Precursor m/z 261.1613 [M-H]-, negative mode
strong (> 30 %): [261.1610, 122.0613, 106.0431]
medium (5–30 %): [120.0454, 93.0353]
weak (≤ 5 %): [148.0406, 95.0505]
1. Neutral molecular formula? C15H22N2O2
2. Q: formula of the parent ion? C15H21N2O2-
3. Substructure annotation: phenol, urea, benzene ring
4. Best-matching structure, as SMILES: CC(C)C1(CNC(=O)NCc2cccc(O)c2)CC1
5. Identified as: 1-[(3-hydroxyphenyl)methyl]-3-{[1-(propan-2-yl)cyclopropyl]methyl}urea
6. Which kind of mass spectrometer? Bruker timsTOF Pro 2
7. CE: stepped 20/40/60 eV
8. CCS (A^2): 163.0
